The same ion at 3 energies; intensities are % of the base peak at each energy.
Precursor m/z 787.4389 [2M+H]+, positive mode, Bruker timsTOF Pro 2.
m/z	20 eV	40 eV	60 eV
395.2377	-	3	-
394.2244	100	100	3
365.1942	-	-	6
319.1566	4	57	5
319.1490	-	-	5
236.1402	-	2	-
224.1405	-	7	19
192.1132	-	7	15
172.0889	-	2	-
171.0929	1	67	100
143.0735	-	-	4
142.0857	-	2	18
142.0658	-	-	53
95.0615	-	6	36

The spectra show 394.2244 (C22H28N5O2+) as the strongest signal at low energy, with 171.0929 (C11H11N2+) taking its place at high energy.
Fragments: 394.2244 C22H28N5O2+; 319.1566 C19H19N4O+; 224.1405 C11H18N3O2+; 192.1132 C10H14N3O+; 171.0929 C11H11N2+; 142.0857 C7H12NO2+; 142.0658 C10H8N+; 95.0615 C5H7N2+
Formula: C22H27N5O2
Smiles: COCCN1C(=O)CC(CNCc2ccc3ncccc3c2)C1c1cnn(C)c1
